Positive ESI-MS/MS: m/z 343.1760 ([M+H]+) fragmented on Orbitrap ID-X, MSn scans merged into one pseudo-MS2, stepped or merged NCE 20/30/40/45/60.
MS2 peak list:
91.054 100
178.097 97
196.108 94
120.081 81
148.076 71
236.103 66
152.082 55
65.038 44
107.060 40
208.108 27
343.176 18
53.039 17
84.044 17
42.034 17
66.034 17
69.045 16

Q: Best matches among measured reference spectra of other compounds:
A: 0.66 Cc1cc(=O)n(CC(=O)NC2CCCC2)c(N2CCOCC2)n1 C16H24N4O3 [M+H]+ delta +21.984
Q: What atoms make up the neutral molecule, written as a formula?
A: C18H22N4O3
Q: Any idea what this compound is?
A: N-METHYL-2-[4-METHYL-2-(MORPHOLIN-4-YL)-6-OXO-1,6-DIHYDROPYRIMIDIN-1-YL]-N-PHENYLACETAMIDE
Q: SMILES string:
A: Cc1cc(=O)n(CC(=O)N(C)c2ccccc2)c(N2CCOCC2)n1
